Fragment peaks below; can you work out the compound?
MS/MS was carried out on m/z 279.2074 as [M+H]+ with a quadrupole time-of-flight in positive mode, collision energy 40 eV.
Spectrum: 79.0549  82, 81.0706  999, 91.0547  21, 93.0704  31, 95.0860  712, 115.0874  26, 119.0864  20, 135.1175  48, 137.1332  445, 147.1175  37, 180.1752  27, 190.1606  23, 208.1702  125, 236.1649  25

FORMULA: C16H26N2O2
SMILES: CC1C(=O)N(C)CN1C(=O)C1CCC2CCCCC2C1
NAME: 1-(decahydronaphthalene-2-carbonyl)-3,5-dimethylimidazolidin-4-one
